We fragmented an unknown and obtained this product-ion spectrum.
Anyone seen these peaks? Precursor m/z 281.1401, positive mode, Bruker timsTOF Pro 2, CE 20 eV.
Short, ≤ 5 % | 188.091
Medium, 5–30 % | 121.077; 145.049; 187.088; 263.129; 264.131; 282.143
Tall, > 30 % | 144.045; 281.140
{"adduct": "[M+H]+", "formula": "C16H16N4O", "smiles": "N(CCNC(=O)c1ccc2cc[nH]c2c1)c1ccccn1"}
